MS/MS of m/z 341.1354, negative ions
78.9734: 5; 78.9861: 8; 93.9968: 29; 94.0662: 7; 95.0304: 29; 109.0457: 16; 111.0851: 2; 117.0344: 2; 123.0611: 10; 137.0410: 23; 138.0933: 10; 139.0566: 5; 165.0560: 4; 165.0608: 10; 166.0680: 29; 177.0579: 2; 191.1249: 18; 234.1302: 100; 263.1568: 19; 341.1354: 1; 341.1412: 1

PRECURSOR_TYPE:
[M-H]-
Monoisotopic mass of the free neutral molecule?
342.1413
Give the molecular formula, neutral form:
C16H23FN2O3S
Unsaturation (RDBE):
6
So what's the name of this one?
N-[cyclopentyl(4-fluorophenyl)methyl]-3-methanesulfonamidopropanamide
Identify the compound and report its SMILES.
CS(=O)(=O)NCCC(=O)NC(c1ccc(F)cc1)C1CCCC1
Which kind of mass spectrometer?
Bruker timsTOF Pro 2
Collision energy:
40 eV
CCS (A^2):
188.3
